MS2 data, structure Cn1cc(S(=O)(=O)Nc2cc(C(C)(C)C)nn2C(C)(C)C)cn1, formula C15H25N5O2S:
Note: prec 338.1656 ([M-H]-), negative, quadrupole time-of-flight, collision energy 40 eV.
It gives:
MAJOR (over 30%): 145.007 338.167
MODERATE (5 to 30%): 81.047 281.097 282.103
MINOR (up to 5%): 217.133 266.072 280.088
CCS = 184.1
